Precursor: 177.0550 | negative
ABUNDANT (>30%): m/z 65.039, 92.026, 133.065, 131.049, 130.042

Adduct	[M-H]-
Candidate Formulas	C5H11ClN4O (+0.8 ppm), C8H12F2S (-2.8 ppm), C10H10O3 (-4.0 ppm)
Formula	C10H10O3
Groups	carboxylic acid; phenol; benzene ring
Smiles	O=C(O)C1CC1c1cccc(O)c1
Instrument	Orbitrap ID-X
Collision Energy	NCE 60%
